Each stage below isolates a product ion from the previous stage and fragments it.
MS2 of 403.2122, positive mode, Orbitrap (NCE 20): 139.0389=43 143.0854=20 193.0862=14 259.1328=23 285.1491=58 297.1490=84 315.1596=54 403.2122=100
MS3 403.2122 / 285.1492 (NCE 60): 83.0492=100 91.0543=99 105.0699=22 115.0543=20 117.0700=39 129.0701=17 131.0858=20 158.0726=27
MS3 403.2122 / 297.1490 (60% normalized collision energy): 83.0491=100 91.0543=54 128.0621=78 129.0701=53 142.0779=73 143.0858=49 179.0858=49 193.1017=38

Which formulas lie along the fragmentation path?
C23H31O6+, minus C5H10O3 gives C18H21O3+
C23H31O6+, minus C4H10O3 gives C19H21O3+
Which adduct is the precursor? [M+H]+
Which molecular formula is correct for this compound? C23H30O6
Putative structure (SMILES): COc1cc(C=CC=CC=CC(C)=CC2(C)OC(C)C(C)(O)C2O)oc(=O)c1C
